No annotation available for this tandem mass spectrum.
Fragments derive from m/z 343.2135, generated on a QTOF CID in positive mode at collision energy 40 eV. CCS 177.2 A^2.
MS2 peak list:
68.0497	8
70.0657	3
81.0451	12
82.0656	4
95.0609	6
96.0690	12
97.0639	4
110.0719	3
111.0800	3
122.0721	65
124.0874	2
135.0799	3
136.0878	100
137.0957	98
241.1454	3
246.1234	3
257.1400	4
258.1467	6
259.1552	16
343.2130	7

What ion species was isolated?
[M+H]+
Neutral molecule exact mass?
342.2056
Can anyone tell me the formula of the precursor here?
C19H27N4O2+
Main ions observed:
259.1552 C14H19N4O+, 136.0878 C7H10N3+, 122.0721 C6H8N3+, 81.0451 C4H5N2+, 68.0497 C4H6N+
Any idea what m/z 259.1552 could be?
C14H19N4O+
Determine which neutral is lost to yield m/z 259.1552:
C5H8O
Write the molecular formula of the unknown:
C19H26N4O2
How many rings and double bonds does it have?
9
Present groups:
amide; benzene ring
Assigned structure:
CN(C(=O)C(C)(C)C)c1ccc(OCc2nnc(C3CC3)n2C)cc1
